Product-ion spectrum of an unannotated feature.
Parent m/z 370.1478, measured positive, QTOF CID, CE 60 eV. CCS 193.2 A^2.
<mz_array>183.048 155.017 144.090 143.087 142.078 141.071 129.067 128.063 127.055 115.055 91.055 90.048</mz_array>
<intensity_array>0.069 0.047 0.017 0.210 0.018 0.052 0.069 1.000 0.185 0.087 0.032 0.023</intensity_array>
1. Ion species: [M+H]+
2. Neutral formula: C21H23NO3S
3. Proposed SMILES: CCS(=O)(=O)c1cccc(CC(=O)N2CC3CCC2c2ccccc23)c1
4. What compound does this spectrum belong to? 1-[(1S,8S)-9-azatricyclo[6.2.2.0,2,7]dodeca-2,4,6-trien-9-yl]-2-[3-(ethanesulfonyl)phenyl]ethan-1-one
